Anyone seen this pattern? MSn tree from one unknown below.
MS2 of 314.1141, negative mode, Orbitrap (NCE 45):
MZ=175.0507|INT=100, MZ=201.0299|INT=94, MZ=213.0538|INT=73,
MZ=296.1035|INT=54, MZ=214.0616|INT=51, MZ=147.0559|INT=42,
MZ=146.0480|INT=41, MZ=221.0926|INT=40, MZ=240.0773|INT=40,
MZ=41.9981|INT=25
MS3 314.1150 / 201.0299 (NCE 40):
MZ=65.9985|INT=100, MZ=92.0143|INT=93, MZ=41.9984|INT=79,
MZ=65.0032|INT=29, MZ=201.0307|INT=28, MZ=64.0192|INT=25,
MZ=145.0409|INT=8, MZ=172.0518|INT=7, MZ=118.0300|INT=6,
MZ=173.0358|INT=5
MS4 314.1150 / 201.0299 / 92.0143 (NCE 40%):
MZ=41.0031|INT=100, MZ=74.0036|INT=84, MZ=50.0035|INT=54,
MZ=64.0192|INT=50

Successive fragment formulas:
C16H16N3O4-, minus C6H11NO gives C10H5N2O3-, minus C5H3NO2 gives C5H2NO-
{"adduct": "[M-H]-", "formula": "C16H17N3O4", "smiles": "Cc1nc(-c2ccco2)[nH]c(=O)c1C(=O)N1CCC2CC2(O)C1"}
